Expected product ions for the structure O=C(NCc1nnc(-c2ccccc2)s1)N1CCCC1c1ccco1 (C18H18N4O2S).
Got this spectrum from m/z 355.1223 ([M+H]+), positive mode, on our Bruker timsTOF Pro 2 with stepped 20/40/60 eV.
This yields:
218.039 36 C10H8N3OS+
192.060 94 C9H10N3S+
175.033 82 C9H7N2S+
163.033 36 C8H7N2S+
138.092 31 C8H12NO+
121.066 21 C8H9O+
121.011 100
103.055 26 C8H7+
